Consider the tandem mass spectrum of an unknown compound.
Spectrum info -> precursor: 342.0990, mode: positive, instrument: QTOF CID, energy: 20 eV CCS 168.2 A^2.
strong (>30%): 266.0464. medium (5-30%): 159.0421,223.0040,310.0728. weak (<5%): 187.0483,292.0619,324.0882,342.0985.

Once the [M+H]+ adduct is accounted for, M = 342.0990 - 1.0073 = 341.0917 Da.
The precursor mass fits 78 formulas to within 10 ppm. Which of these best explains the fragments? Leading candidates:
C12H16F4N3O2P +0.3 ppm, 100%
C10H13FN9O2P +1.0 ppm, 100%
C9H20N5O5PS -1.6 ppm, 100%
C13H18F3NO4S +2.5 ppm, 100%
C11H15N7O4S +3.2 ppm, 100%
Candidates C13H18F3NO4S and C11H15N7O4S share identical fragment coverage; final call C13H18F3NO4S (+2.5 ppm, RDBE 4).
Explaining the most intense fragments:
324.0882 C13H17F3NO3S+, loss of water (H2O)
310.0728 C12H15F3NO3S+, loss of methanol (CH4O)
266.0464 C10H11F3NO2S+, loss of C3H8O2
223.0040 C8H6F3O2S+, loss of C5H13NO2
159.0421 C8H6F3+, loss of C5H13NO4S
Pieces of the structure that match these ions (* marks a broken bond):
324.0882 *C(COC)CN(C)S(=O)(=O)c1ccc(C(F)(F)F)cc1C
310.0728 *CC(O)CN(C)S(=O)(=O)c1ccc(C(F)(F)F)cc1C
266.0464 *CN(C)S(=O)(=O)c1ccc(C(F)(F)F)cc1C
223.0040 *S(=O)(=O)c1ccc(C(F)(F)F)cc1C
We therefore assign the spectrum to COCC(O)CN(C)S(=O)(=O)c1ccc(C(F)(F)F)cc1C, a compound of formula C13H18F3NO4S.
